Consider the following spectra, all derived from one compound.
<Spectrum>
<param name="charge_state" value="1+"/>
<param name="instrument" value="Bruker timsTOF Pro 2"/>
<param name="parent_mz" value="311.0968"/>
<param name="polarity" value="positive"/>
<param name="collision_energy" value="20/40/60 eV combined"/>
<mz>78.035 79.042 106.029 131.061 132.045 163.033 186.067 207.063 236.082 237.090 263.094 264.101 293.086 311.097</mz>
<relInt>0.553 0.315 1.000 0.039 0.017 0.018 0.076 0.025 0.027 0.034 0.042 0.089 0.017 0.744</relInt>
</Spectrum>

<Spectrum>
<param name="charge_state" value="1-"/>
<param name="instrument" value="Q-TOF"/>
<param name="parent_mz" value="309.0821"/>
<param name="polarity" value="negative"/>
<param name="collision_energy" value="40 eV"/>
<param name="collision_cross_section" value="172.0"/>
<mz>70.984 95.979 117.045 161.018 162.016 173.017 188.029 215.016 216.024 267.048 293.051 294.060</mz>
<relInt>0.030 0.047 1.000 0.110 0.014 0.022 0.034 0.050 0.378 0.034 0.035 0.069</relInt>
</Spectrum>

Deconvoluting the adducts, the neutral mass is 310.0895 from 311.0968 as [M+H]+; 310.0894 from 309.0821 as [M-H]-.
1. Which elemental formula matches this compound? C16H14N4OS
2. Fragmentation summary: from the [M-H]- precursor, 294.060 C15H10N4OS-, 293.051 C15H9N4OS-, 216.024 C10H6N3OS-, 215.016 C10H5N3OS-, 188.029 C9H6N3S-
3. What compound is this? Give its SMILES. CSc1cnn(-c2ccccc2)c1NC(=O)c1cccnc1
4. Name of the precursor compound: N-[4-(methylsulfanyl)-1-phenyl-1H-pyrazol-5-yl]pyridine-3-carboxamide
